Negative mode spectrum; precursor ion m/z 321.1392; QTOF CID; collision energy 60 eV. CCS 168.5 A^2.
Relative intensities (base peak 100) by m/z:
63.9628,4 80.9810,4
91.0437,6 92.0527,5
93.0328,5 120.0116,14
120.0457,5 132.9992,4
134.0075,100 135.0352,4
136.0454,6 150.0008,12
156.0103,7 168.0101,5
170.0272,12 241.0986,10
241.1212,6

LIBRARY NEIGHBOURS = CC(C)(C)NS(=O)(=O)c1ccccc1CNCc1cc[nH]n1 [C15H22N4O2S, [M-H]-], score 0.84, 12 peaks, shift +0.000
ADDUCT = [M-H]-
FORMULA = C15H22N4O2S
PRECURSOR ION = C15H21N4O2S-
FRAGMENTS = 150.0008 C7H4NOS-; 134.0075 C7H4NS-; 120.0116 C3H6NO2S-
SMILES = CC(C)(C)NS(=O)(=O)c1ccccc1CNCc1ncc[nH]1
